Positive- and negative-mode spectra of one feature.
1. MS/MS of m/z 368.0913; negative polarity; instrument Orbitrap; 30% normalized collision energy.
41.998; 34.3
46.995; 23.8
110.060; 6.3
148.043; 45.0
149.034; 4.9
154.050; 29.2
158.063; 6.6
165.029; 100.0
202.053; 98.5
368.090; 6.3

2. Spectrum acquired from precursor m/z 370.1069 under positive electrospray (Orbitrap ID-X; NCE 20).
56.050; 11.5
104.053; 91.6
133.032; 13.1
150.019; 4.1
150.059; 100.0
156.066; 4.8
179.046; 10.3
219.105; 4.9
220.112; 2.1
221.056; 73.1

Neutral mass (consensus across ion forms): 369.0986 from 368.0913 as [M-H]-, 369.0996 from 370.1069 as [M+H]+
Which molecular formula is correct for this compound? C15H19N3O6S
Major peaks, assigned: from the [M-H]- precursor, 202.053 C8H12NO3S-, 165.029 C7H5N2O3-, 154.050 C7H8NO3-, 148.043 C5H10NO2S-, 41.998 CNO-
Which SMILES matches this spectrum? [O-][N+](=O)c1ccc(C(=O)NCCC(=O)NC(CCSC)C(=O)O)cc1
